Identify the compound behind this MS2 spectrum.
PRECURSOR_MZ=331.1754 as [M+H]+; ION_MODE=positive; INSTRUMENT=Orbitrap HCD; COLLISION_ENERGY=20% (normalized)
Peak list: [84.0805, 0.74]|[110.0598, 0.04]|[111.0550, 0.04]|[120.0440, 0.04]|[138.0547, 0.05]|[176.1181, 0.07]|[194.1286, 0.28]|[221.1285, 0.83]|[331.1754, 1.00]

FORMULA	C17H22N4O3
SMILES	Cc1ccc(OCC2CCN(C(=O)Cc3c(C)noc3C)C2)nn1
NAME	2-(3,5-dimethyl-1,2-oxazol-4-yl)-1-(3-{[(6-methylpyridazin-3-yl)oxy]methyl}pyrrolidin-1-yl)ethan-1-one
